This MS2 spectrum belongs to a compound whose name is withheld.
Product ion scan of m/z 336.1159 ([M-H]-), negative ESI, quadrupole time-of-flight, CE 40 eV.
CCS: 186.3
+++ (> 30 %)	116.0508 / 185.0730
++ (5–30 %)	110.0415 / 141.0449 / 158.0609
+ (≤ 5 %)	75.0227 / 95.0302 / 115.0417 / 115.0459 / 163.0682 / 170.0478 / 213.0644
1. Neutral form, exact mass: 337.1227
2. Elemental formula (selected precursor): C19H15FN3O2-
3. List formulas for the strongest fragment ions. 158.0609 C10H8NO-, 141.0449 C9H5N2-, 116.0508 C8H6N-
4. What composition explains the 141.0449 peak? C9H5N2-
5. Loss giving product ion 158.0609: C9H7FN2O
6. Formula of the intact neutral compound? C19H16FN3O2
7. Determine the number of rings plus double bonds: 13
8. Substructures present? amide, lactam, nitrile, benzene ring, aryl fluoride
9. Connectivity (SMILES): N#CCc1cccc(C(=O)NC2CCN(c3ccccc3F)C2=O)c1
